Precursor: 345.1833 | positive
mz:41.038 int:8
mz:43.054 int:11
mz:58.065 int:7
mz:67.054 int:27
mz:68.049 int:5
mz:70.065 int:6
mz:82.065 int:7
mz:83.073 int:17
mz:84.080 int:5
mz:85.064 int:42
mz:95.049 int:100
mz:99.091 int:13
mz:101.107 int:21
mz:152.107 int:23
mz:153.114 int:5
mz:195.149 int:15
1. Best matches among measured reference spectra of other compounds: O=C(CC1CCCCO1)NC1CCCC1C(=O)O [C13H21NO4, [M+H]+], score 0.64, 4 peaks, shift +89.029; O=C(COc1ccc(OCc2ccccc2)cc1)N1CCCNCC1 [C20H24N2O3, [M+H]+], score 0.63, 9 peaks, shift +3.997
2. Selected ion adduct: [M+H]+
3. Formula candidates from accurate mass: C17H29O5P (+2.2 ppm), C16H28N2O4S (-2.8 ppm), C15H26FN4O2P (-5.0 ppm); 29 CHNOPSFCl formulas within 5 ppm
4. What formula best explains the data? C16H28N2O4S
5. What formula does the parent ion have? C16H29N2O4S+
6. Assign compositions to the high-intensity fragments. 195.149 C11H19N2O+, 152.107 C9H14NO+, 101.107 C5H13N2+, 99.091 C5H11N2+, 95.049 C6H7O+, 85.064 C5H9O+, 83.073 C5H9N+, 67.054 C5H7+
7. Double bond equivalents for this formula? 4
8. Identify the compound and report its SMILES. CC(C)C(=O)N1CCCN(C(=O)C2(S(C)(=O)=O)CCCC2)CC1
9. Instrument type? Orbitrap ID-X
10. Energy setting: NCE 60
